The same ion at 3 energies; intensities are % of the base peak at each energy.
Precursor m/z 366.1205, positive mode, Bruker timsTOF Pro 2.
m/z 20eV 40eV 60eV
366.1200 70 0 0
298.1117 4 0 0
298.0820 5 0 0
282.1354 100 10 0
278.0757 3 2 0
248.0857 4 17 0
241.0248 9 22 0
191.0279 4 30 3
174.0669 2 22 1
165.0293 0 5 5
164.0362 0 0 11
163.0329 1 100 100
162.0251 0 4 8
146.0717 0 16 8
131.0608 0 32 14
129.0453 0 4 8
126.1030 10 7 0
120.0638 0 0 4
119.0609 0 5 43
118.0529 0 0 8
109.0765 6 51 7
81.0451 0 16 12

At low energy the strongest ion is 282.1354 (C15H16N5O+), but at high energy 163.0329 (C8H7N2S+) outgrows it.
1. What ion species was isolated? [M+H]+
2. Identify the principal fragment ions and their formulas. 282.1354 C15H16N5O+; 248.0857 C12H14N3OS+; 241.0248 C10H7F2N2OS+; 191.0279 C9H7N2OS+; 174.0669 C9H8N3O+; 163.0329 C8H7N2S+; 146.0717 C8H8N3+; 131.0608 C8H7N2+
3. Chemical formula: C16H17F2N5OS
4. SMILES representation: CC(Cn1cccn1)NC(=O)Cn1c(SC(F)F)nc2ccccc21
